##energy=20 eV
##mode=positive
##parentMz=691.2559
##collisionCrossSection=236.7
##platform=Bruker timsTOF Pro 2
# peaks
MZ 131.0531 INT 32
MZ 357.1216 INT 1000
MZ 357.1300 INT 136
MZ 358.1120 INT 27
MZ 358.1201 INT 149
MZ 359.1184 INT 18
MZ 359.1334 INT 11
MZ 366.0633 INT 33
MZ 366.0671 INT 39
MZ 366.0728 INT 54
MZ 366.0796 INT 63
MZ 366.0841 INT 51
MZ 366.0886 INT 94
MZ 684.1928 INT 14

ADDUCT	[2M+Na]+
FORMULA	C17H19FN2O4
PRECURSOR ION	C34H38F2N4NaO8+
